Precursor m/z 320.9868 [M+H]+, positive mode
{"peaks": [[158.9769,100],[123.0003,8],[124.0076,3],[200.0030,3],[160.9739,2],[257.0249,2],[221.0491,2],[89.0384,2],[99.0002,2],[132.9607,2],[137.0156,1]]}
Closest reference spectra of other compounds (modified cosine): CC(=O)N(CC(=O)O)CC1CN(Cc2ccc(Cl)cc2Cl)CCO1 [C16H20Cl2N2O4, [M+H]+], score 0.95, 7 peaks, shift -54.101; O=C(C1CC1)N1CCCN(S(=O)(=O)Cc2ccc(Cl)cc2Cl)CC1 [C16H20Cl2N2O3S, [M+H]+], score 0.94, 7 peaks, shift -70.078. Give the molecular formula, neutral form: C11H10Cl2N2O3S. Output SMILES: Cc1noc(CS(=O)(=O)Cc2c(Cl)cccc2Cl)n1. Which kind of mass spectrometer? Bruker timsTOF Pro 2. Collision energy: 20/40/60 eV combined. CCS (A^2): 159.6.
